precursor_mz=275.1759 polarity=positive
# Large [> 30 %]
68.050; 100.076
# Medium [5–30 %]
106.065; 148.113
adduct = [M+H]+
formula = C16H22N2O2
smiles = CC1(C)CN(C(=O)C2CC(OC)CN2)c2ccccc21
instrument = Bruker timsTOF Pro 2
collision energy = 40 eV
ccs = 167.3
